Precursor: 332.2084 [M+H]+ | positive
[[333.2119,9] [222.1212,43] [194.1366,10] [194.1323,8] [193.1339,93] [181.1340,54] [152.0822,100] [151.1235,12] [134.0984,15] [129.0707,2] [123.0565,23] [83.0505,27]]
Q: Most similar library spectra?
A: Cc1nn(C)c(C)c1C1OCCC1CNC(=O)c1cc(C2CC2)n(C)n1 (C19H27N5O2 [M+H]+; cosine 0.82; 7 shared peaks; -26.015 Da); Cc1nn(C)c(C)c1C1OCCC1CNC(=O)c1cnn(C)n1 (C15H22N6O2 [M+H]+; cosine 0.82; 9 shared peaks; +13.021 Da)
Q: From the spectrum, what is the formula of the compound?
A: C17H25N5O2
Q: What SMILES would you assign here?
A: n1c(C)c(C2OCCC2CNC(=O)c2cc(CC)n[nH]2)c(C)n1C
Q: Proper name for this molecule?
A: 3-ethyl-N-{[(2S,3R)-2-(1,3,5-trimethyl-1H-pyrazol-4-yl)oxolan-3-yl]methyl}-1H-pyrazole-5-carboxamide
Q: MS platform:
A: Bruker timsTOF Pro 2
Q: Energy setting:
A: 20 eV
Q: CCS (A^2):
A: 263.1
